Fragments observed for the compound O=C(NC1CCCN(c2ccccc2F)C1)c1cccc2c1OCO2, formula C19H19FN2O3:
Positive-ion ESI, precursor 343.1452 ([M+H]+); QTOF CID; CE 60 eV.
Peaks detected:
m/z	intensité	attribution
122.0410	1.00	C7H5FN+
149.0245	0.86	C8H5O3+
136.0567	0.48	C8H7FN+
178.1036	0.44	C11H13FN+
150.0725	0.34	C9H9FN+
124.0567	0.27	C7H7FN+
95.0296	0.23	C6H4F+
148.0568	0.17	C9H7FN+
